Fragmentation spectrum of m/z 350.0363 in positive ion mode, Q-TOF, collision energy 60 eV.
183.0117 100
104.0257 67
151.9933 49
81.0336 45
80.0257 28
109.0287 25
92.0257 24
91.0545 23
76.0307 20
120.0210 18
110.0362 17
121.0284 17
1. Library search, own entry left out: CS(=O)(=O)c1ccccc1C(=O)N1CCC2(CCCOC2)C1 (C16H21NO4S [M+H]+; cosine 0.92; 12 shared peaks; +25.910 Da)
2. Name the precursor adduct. [M+H]+
3. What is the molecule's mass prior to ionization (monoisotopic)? 349.0288
4. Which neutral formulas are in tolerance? C15H12ClN3O3S (+0.7 ppm), C12H7N5O8 (-1.3 ppm), C11H8ClN9OS (+8.4 ppm), C9H10F3NO10 (+9.6 ppm); 118 CHNOPSFCl formulas within 10 ppm
5. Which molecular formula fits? C15H12ClN3O3S
6. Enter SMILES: S(C)(=O)(=O)c1ccccc1C(=O)Nc1nc2c(Cl)cccc2[nH]1
7. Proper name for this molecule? N-(4-chloro-1H-1,3-benzodiazol-2-yl)-2-methanesulfonylbenzamide
